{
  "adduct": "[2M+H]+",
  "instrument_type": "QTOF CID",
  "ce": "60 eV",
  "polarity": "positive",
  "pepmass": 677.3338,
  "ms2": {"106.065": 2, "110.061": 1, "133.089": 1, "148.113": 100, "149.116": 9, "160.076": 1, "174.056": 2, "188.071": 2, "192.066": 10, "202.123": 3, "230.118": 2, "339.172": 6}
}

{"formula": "C20H22N2O3", "fragments": "202.123 C13H16NO+; 192.066 C10H10NO3+; 148.113 C10H14N+", "rdbe": "11", "groups": "amide; lactam; phenol; benzene ring", "smiles": "CC(C)c1cccc(N2CC(C(=O)Nc3ccccc3O)CC2=O)c1", "name": "N-(2-hydroxyphenyl)-5-oxo-1-[3-(propan-2-yl)phenyl]pyrrolidine-3-carboxamide"}
